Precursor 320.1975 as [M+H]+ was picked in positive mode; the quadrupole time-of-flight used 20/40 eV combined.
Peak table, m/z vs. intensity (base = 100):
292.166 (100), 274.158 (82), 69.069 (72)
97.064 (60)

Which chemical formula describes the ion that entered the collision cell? C17H26N3O3+. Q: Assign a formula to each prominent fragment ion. 292.166 C15H22N3O3+, 97.064 C6H9O+, 69.069 C5H9+. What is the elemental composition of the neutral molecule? C17H25N3O3. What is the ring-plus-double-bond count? 7. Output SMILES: CCOC(=O)c1cnn(C2CCN(C(=O)C3(C)CCC3)CC2)c1. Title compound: ethyl 1-[1-(1-methylcyclobutanecarbonyl)piperidin-4-yl]-1H-pyrazole-4-carboxylate.
